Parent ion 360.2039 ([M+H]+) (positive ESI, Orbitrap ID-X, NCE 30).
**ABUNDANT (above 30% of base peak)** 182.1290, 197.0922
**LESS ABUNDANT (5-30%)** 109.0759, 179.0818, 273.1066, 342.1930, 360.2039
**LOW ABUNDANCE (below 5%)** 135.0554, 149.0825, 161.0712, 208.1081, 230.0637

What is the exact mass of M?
359.1957
Any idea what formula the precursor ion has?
C18H26N5O3+
Determine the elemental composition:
C18H25N5O3
Notes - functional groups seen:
amide; piperidine; pyrazole
Proposed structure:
Cc1noc(C2(C)CCN(C(=O)c3n[nH]c4c3CC(C)OC4C)CC2)n1
